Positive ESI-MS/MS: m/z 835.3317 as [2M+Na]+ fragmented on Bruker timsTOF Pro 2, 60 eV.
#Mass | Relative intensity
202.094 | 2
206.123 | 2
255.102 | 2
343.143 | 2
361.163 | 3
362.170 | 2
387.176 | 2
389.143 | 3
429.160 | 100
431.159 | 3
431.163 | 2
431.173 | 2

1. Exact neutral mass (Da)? 406.1704
2. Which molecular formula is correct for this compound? C21H24F2N2O4
3. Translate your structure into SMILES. COc1cc(NC2CCCN(C(=O)c3ccccc3OC(F)F)C2)cc(OC)c1
